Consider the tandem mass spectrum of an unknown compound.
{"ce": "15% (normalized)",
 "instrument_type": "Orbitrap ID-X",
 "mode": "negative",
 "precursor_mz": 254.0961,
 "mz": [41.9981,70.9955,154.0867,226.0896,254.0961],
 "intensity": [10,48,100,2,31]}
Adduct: [M-H]-
Formula: C11H17N3O2S
Smiles: Cc1nnsc1C(=O)NCC1(O)CCCCC1
